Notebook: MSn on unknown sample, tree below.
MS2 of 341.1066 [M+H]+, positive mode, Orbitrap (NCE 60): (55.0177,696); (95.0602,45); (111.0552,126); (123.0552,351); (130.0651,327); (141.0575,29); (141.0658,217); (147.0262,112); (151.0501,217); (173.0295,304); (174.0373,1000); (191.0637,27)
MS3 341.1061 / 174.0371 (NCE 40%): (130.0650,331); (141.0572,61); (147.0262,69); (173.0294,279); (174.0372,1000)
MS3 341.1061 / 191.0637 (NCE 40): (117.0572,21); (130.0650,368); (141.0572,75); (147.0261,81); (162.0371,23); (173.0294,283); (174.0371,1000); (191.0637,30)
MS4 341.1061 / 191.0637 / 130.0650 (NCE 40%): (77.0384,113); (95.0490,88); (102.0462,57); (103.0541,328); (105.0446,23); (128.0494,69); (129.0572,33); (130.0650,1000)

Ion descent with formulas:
C17H17N4O2S+, minus C7H9N3O2 gives C10H8NS+
C17H17N4O2S+, minus C7H6N2O2 gives C10H11N2S+, minus CH3NS gives C9H8N+
{"formula": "C17H16N4O2S", "smiles": "Cc1cc(=O)n(CC(=O)NCc2cccnc2-c2cccs2)cn1"}
